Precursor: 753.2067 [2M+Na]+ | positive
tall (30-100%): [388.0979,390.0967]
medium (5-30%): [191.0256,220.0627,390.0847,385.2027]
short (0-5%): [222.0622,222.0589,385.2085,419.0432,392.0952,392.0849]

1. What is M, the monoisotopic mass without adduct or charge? 365.1077
2. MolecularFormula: C16H20ClN5OS
3. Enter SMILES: Cc1nc(CNC(=O)N2CCN(c3ccc(Cl)cn3)CC2)sc1C
4. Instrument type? Bruker timsTOF Pro 2
5. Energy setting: 60 eV
6. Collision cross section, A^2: 267.6
